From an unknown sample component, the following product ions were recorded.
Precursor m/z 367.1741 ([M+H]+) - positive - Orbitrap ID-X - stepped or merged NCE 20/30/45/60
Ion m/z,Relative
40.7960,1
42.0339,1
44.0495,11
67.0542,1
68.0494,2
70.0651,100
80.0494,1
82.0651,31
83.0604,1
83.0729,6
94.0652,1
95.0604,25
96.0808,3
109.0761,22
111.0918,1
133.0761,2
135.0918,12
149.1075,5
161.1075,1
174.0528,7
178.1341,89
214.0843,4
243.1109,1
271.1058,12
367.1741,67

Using [M+H]+, the arithmetic 367.1741 - 1.0073 gives 366.1668 Da for M.
34 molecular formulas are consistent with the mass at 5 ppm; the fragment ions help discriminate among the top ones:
C18H21F3N4O +0.2 ppm, 100%
C16H18N10O +0.9 ppm, 100%
C16H26N6S2 +2.1 ppm, 100%
C13H19FN10O2 -2.3 ppm, 100%
Both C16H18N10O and C18H21F3N4O rationalize the MS/MS pattern to the same extent, and the correct formula is C18H21F3N4O (+0.2 ppm, RDBE 9).
Assign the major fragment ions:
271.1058 C13H14F3N2O+, loss of C5H8N2
178.1341 C10H16N3+, loss of C8H6F3NO
174.0528 C8H7F3N+, loss of C10H15N3O
135.0918 C8H11N2+, loss of C10H11F3N2O
109.0761 C6H9N2+, loss of C12H13F3N2O
95.0604 C5H7N2+, loss of C13H15F3N2O
82.0651 C5H8N+, loss of C13H14F3N3O
70.0651 C4H8N+, loss of C14H14F3N3O
44.0495 C2H6N+, loss of C16H16F3N3O
Annotated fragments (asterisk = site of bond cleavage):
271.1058 *CCCN(C*)CC(=O)Nc1cccc(C(F)(F)F)c1
178.1341 *CN1CCCC(c2ccnn2C)C1
95.0604 *C(*)c1ccnn1C
82.0651 *C1CCCN(*)C1
The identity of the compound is C1(c2ccnn2C)CCCN(CC(=O)Nc2cccc(C(F)(F)F)c2)C1, formula C18H21F3N4O.
